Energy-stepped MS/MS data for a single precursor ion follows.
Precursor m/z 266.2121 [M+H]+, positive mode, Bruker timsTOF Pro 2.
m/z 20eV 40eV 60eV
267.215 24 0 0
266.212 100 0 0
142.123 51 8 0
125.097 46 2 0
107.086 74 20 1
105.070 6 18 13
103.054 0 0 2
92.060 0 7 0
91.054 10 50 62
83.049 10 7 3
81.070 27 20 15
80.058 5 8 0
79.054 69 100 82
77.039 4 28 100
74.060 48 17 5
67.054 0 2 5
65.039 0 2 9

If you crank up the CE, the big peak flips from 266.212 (C16H28NO2+) to 77.039 (C6H5+).
FRAGMENTS: 142.123 C8H16NO+, 125.097 C8H13O+, 107.086 C8H11+, 105.070 C8H9+, 91.054 C7H7+, 83.049 C5H7O+, 81.070 C6H9+, 79.054 C6H7+
FORMULA: C16H27NO2
SMILES: O=C(CCC1CCCC1)NC1CCOC(C2CC2)C1
